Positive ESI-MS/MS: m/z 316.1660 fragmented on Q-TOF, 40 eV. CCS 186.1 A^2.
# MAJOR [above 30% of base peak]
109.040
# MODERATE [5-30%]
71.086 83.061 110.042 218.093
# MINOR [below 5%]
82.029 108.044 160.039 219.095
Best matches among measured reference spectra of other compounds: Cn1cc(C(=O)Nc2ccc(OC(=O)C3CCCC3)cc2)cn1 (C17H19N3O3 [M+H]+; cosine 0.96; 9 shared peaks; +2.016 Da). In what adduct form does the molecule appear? [M+H]+. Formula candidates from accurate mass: C17H21N3O3 (+1.4 ppm), C9H26ClN7OS (-6.6 ppm), C11H26ClN3O5 (+8.3 ppm), C10H26N3O6P (+8.9 ppm), C14H25N3O3S (-9.3 ppm); 34 CHNOPSFCl formulas within 10 ppm. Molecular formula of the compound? C17H21N3O3. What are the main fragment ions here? 218.093 C11H12N3O2+, 109.040 C5H5N2O+, 83.061 C4H7N2+, 71.086 C5H11+. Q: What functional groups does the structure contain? ester; amide; benzene ring; pyrazole. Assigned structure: c1c(C(=O)Nc2ccc(OC(=O)C(CC)CC)cc2)cnn1C.
